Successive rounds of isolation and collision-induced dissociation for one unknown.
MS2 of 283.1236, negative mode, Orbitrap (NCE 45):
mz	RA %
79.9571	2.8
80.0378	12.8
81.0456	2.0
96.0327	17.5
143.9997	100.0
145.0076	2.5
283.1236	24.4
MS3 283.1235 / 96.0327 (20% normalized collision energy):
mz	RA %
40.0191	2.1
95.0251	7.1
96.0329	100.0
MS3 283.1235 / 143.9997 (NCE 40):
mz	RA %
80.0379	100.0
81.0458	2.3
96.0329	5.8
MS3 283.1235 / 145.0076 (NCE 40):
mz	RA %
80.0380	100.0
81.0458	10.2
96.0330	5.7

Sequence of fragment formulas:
C12H19N4O2S-, minus C8H15N2 gives C4H4N2O2S-
C12H19N4O2S-, minus C8H14N2 gives C4H5N2O2S-
Question: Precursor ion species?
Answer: [M-H]-
Question: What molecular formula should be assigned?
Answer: C12H20N4O2S
Question: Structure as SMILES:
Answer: Cc1[nH]ncc1S(=O)(=O)N1CC2CCCC(N)C2C1
